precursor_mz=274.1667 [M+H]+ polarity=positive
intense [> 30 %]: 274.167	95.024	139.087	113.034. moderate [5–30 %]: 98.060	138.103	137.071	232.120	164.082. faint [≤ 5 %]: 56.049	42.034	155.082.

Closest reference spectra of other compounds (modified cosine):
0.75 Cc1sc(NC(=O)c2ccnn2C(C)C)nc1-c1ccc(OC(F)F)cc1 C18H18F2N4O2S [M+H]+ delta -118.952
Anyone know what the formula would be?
C14H19N5O
Assign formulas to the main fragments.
139.087 C7H11N2O+, 138.103 C7H12N3+, 95.024 C4H3N2O+
Tentative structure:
O=C(Nc1cc(CC)nc(C)n1)c1ccnn1C(C)C
MS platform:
Orbitrap ID-X
CE:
NCE 20/30/45/60 merged
